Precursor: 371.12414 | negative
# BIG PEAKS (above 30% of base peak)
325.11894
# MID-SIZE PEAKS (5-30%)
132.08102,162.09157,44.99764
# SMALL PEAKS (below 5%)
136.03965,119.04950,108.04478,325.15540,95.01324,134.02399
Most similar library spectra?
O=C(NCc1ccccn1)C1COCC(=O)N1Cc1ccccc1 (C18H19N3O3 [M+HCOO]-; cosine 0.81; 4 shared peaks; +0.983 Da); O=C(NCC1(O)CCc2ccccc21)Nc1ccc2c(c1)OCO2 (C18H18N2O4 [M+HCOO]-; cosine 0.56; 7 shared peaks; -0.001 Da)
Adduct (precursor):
[M+HCOO]-
Formula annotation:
C18H18N2O4
Annotated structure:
O=C(Nc1ccc2c(c1)OCO2)N1CCOC(c2ccccc2)C1
Instrument:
Orbitrap ID-X
Collision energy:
merged NCE 15/20/60
